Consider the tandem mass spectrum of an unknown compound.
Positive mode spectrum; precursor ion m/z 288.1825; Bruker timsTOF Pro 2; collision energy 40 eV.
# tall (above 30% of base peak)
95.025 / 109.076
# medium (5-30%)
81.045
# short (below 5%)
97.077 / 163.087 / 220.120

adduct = [M+H]+
formula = C15H21N5O
smiles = CCn1ccnc1CNC(=O)c1ccnn1C1CCCC1
name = 1-cyclopentyl-N-[(1-ethyl-1H-imidazol-2-yl)methyl]-1H-pyrazole-5-carboxamide
